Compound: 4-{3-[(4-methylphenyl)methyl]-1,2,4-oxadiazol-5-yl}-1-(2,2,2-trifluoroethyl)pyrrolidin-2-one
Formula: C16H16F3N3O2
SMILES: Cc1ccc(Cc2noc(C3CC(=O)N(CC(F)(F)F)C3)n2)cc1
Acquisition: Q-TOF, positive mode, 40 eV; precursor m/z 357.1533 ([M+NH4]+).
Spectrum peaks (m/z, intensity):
(77.0378,5) [C6H5+] / (105.0704,100) [C8H9+] / (120.0825,6) / (132.0706,7) / (146.0435,6) / (147.0914,69) [C9H11N2+] / (148.0757,5) / (166.0483,19) [C6H7F3NO+] / (184.0775,4) / (201.1035,24) / (229.0954,6) / (229.0989,4) [C13H13N2O2+]
CCS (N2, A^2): 172.3
